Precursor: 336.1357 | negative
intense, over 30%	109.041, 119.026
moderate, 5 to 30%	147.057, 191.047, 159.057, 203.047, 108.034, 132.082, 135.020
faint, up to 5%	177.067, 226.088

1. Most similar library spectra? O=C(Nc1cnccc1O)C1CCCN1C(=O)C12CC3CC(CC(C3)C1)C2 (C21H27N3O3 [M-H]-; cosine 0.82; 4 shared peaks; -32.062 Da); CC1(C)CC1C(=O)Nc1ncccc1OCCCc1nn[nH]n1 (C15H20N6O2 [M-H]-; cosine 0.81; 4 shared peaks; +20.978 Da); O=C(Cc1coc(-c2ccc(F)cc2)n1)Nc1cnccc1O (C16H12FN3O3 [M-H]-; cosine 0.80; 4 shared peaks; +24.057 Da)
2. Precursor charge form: [M-H]-
3. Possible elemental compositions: C19H19N3O3 (+1.0 ppm), C15H23F3NO2P (+3.3 ppm), C14H28ClN3S2 (+4.9 ppm); 50 CHNOPSFCl formulas within 10 ppm
4. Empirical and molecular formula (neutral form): C19H19N3O3
5. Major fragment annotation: 191.047 C9H7N2O3-, 159.057 C9H7N2O-, 147.057 C8H7N2O-, 119.026 C6H3N2O-, 109.041 C5H5N2O-
6. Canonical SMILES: O=C(Nc1cnccc1O)C1CC(=O)N(c2ccc3c(c2)CCC3)C1
7. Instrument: Bruker timsTOF Pro 2
8. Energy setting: 40 eV
9. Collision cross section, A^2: 189.9
